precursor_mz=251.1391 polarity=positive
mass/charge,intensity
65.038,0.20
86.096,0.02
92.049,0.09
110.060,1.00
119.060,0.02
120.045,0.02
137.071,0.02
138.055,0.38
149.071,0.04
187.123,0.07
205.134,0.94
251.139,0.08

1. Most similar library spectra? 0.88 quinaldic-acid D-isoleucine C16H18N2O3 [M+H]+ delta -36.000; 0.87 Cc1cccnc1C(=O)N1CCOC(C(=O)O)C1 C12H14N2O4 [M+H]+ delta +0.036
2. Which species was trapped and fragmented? [M+H]+
3. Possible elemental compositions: C13H18N2O3 (+0.3 ppm), C11H20F2N2S (+1.2 ppm), C10H19FN2O4 (-4.2 ppm); 5 CHNOPSFCl formulas within 5 ppm
4. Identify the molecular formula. C13H18N2O3
5. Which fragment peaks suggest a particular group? 86.096 = leucine/isoleucine immonium
6. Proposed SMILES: Cc1cccnc1C(=O)NC(CC(C)C)C(=O)O
7. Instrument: Orbitrap ID-X, MSn scans merged into one pseudo-MS2
8. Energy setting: stepped or merged NCE 20/30/40/60
